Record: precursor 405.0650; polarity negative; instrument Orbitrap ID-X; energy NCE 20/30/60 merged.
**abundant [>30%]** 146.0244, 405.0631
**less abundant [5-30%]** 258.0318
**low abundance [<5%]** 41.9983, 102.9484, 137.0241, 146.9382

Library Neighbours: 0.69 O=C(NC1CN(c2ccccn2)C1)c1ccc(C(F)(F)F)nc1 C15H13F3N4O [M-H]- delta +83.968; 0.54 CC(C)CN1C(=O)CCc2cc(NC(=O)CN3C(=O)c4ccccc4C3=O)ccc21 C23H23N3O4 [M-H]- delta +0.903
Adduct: [M-H]-
Formula: C22H15ClN2O4
Fragments: 258.0318 C14H9ClNO2-, 146.0244 C8H4NO2-
Rdbe: 16
Smiles: O=C(Nc1ccc(Cl)cc1CN1C(=O)c2ccccc2C1=O)c1ccccc1O
Name: CPPHA
